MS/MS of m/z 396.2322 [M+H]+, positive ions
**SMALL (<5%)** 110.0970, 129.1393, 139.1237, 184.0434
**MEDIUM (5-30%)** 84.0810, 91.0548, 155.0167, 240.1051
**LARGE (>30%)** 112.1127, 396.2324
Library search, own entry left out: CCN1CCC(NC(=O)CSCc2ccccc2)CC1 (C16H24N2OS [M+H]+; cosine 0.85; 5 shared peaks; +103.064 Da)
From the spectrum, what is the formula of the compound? C20H33N3O3S
Are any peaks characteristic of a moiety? 84.0810 = tetrahydropyridinium (piperidine type)
Double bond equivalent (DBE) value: 6
Molecular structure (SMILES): CCN1CCC(NC(=O)C(CC(C)C)NS(=O)(=O)c2ccc(C)cc2)CC1
Instrument: Bruker timsTOF Pro 2
Which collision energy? stepped 20/40/60 eV
CCS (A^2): 196.8
